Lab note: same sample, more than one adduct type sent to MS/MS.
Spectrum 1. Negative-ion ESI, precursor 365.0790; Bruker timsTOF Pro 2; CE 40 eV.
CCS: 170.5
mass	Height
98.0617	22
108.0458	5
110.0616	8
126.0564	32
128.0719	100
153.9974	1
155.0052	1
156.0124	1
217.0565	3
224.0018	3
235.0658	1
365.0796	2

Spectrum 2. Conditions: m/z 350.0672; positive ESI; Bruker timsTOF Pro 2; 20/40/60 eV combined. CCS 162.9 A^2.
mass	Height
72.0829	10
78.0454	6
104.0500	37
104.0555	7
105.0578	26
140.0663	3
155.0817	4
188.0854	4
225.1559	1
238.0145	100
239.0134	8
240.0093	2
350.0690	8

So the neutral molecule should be 366.0863 from 365.0790 as [M-H]-, 366.0865 from 350.0672 as [M+H-NH3]+.
Assigned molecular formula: C14H17F3N2O4S. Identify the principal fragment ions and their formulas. from the [M+H-NH3]+ precursor, 238.0145 C8H7F3NO2S+, 105.0578 C7H7N+, 104.0500 C7H6N+, 78.0454 C6H6+. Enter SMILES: FC(F)(F)S(=O)(=O)c1ccccc1NCC1(C(N)=O)CCOCC1.
